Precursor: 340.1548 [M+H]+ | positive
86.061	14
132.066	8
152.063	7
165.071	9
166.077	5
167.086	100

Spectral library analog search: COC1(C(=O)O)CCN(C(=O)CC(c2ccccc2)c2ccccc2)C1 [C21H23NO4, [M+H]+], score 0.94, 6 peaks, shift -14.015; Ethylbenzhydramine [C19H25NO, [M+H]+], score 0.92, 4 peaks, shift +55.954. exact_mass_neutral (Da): 339.1471. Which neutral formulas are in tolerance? C20H21NO4 (+1.4 ppm), C15H22ClN5O2 (+3.9 ppm), C18H26FNS2 (-4.6 ppm), C13H26FN3O2S2 (+7.3 ppm); 47 CHNOPSFCl formulas within 10 ppm. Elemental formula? C20H21NO4. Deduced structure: O=C(O)C1COCCN1C(=O)CC(c1ccccc1)c1ccccc1. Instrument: Bruker timsTOF Pro 2. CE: 40 eV. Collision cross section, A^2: 179.5.
